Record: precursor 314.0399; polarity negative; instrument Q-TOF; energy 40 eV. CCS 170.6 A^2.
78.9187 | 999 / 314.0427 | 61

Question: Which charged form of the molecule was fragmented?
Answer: [M-H]-
Question: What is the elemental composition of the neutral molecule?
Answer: C13H18BrNO3
Question: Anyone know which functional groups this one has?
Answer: carboxylic acid; tertiary amine; piperidine; furan; aryl bromide
Question: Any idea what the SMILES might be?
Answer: O=C(O)CCC1CCCN(Cc2ccc(Br)o2)C1
